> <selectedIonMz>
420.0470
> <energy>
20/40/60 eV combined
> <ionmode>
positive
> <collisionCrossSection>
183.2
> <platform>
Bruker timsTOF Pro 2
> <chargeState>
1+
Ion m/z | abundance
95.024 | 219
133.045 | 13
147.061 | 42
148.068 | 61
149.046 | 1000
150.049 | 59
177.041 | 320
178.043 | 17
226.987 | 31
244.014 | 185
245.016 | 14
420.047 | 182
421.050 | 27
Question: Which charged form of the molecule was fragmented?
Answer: [M+H]+
Question: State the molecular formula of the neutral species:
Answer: C17H15BrFN5O2
Question: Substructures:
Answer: amide; benzene ring; pyrrolidine; pyrazole; aryl fluoride; aryl bromide
Question: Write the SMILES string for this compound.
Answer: O=C(Cn1ncn2nccc2c1=O)N1CCCC1c1ccc(Br)c(F)c1
